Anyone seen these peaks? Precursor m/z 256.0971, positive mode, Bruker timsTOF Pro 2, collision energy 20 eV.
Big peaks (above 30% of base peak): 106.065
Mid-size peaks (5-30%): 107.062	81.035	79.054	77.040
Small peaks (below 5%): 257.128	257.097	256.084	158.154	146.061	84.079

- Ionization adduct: [M+H-NH3]+
- Which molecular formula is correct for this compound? C15H16N2O3
- Give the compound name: N-[carbamoyl(phenyl)methyl]-3-(furan-2-yl)propanamide
- Deduced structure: NC(=O)C(NC(=O)CCc1ccco1)c1ccccc1
